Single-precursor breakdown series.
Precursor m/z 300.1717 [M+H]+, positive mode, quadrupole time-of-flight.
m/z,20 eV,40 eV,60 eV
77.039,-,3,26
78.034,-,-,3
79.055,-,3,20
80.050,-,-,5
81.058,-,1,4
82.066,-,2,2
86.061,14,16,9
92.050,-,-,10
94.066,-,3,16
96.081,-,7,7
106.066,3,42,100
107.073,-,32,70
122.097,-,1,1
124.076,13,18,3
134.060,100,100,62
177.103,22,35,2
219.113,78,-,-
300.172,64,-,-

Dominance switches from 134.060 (C8H8NO+) to 106.066 (C7H8N+) across the collision energy range.
{"formula": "C17H21N3O2", "smiles": "Cc1ccc(CC(=O)N2CCOCC2c2cccn2C)cn1"}
